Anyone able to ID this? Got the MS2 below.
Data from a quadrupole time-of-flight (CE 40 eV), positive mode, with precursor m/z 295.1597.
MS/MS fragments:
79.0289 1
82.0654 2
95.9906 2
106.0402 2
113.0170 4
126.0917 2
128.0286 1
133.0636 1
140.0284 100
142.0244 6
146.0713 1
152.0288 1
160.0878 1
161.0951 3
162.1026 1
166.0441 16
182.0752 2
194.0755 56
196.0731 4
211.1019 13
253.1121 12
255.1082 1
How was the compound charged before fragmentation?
[M+H]+
Write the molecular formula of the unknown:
C14H22N4OS
Compound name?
N-{1-[6-(propan-2-ylsulfanyl)pyridazin-3-yl]piperidin-4-yl}acetamide
Structural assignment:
CC(=O)NC1CCN(c2ccc(SC(C)C)nn2)CC1
